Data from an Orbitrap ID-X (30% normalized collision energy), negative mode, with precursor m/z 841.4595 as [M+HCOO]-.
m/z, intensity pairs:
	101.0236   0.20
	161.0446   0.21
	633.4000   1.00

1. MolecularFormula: C42H68O14
2. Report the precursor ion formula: C43H69O16-
3. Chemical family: Prenol lipids
4. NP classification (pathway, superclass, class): Terpenoids / Triterpenoids
5. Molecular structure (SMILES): CC1(C)CCC2(C(=O)OC3OC(CO)C(O)C(O)C3O)C(O)CC3(C)C(=CCC4C5(C)CCC(OC6OC(CO)C(O)C(O)C6O)C(C)(C)C5CCC43C)C2C1
6. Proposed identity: Eclalbasaponin I
7. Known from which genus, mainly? Eclipta
